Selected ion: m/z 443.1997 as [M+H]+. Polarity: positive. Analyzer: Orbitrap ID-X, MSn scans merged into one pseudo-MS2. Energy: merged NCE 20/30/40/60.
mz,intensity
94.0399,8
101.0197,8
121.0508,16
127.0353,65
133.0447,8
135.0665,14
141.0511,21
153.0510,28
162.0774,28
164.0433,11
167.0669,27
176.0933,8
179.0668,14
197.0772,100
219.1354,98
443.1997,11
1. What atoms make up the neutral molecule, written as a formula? C22H24F2N6O2
2. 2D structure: c1(C2(C(=O)N3CCN(c4nccn5cnnc45)C(C)C3)CCOCC2)ccc(F)cc1F
